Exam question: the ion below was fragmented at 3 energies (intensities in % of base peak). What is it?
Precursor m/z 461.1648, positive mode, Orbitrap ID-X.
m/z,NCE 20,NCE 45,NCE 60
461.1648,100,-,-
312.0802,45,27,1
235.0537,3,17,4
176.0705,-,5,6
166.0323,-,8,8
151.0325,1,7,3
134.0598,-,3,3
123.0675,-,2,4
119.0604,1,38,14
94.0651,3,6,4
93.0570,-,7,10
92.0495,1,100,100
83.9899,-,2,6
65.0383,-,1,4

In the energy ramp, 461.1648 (C25H25N4O3S+) starts as the base peak and 92.0495 (C6H6N+) ends as it.
Adduct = [M+H]+
Formula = C25H24N4O3S
Smiles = COc1ccc(N2C(=O)C(CC(=O)Nc3cccc(C)c3)N(Cc3ccncc3)C2=S)cc1
